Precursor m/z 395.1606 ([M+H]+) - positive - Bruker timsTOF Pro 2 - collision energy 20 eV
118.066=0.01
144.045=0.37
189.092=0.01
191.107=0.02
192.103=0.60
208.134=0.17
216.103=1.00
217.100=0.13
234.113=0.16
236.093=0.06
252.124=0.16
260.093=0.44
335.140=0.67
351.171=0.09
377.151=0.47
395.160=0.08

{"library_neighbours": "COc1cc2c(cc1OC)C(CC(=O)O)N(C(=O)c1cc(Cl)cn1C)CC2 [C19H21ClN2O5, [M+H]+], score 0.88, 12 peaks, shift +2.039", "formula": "C22H22N2O5", "smiles": "COc1cc2c(cc1OC)C(CC(=O)O)N(C(=O)c1cc3ccccc3[nH]1)CC2", "name": "2-[2-(1H-indole-2-carbonyl)-6,7-dimethoxy-1,2,3,4-tetrahydroisoquinolin-1-yl]acetic acid"}
